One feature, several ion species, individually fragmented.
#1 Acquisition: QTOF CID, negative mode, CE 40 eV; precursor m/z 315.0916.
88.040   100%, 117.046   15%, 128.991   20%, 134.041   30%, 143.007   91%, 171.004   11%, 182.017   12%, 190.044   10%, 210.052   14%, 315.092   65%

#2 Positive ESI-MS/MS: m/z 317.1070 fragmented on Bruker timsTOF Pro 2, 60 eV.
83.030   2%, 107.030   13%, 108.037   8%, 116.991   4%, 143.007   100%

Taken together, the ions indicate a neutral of 316.0989 from 315.0916 as [M-H]-; 316.0997 from 317.1070 as [M+H]+.
Which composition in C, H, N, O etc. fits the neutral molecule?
C14H18ClFN2O3
Assign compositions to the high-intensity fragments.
from the [M+H]+ precursor, 143.007 C7H5ClF+; 108.037 C7H5F+; 107.030 C7H4F+
Structural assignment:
CN(CC(=O)O)C1CN(Cc2ccc(F)cc2Cl)CC1O
Proposed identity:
2-{[(4R)-1-[(2-chloro-4-fluorophenyl)methyl]-4-hydroxypyrrolidin-3-yl](methyl)amino}acetic acid
